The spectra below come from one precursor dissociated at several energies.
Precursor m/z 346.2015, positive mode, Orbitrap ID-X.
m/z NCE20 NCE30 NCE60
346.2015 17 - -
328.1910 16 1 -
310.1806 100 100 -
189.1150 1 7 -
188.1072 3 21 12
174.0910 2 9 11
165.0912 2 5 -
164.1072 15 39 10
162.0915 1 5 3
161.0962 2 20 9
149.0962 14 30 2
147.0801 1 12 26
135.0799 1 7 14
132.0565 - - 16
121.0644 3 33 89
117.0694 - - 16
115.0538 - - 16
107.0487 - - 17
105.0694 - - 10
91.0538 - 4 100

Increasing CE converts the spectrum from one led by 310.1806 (C20H24NO2+) to one led by 91.0538 (C7H7+).
Adduct	[M+H]+
Formula	C20H27NO4
Smiles	COc1ccc(C(O)C(C)NC(C)C(O)c2ccc(OC)cc2)cc1
